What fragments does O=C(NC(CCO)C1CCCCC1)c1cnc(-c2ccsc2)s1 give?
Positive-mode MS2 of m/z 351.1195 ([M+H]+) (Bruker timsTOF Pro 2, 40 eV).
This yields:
peak_mz: 167.994, rel_int: 100, label: C7H6NS2+
peak_mz: 211.000, rel_int: 26, label: C8H7N2OS2+
peak_mz: 351.121, rel_int: 13, label: C17H23N2O2S2+
peak_mz: 193.974, rel_int: 9, label: C8H4NOS2+
peak_mz: 165.979, rel_int: 8, label: C7H4NS2+
peak_mz: 81.070, rel_int: 2, label: C6H9+
peak_mz: 211.997, rel_int: 2
Ion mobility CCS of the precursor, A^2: 191.5
